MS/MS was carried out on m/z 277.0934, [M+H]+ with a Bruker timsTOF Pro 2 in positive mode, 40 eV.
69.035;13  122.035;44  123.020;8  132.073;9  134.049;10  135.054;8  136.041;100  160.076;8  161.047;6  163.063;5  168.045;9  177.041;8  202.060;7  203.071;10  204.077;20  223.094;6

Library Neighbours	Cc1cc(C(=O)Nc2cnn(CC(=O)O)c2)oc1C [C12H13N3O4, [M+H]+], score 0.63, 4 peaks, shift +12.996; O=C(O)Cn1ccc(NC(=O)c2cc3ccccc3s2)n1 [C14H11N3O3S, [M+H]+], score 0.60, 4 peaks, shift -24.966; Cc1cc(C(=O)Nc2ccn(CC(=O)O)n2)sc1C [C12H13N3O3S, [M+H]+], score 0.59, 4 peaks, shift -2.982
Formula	C12H12N4O4
Fragments	136.041 C7H6NO2+, 135.054 C7H7N2O+, 134.049 C7H6N2O+, 123.020 C5H3N2O2+, 122.035 C5H4N3O+
Rdbe	9
Smiles	O=C(O)Cn1cc(NC(=O)c2cc(C3CC3)on2)cn1
